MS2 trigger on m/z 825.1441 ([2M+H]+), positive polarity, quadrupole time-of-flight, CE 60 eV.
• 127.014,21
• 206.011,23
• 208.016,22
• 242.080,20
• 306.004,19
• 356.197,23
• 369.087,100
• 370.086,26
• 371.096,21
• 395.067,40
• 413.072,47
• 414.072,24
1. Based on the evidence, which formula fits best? C19H16N4O3S2
2. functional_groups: amide; benzene ring; thiophene; thiazole
3. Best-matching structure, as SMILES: c1cc(C)ccc1NC(=O)Cc1nc(Cn2nc(-c3cccs3)oc2=O)cs1
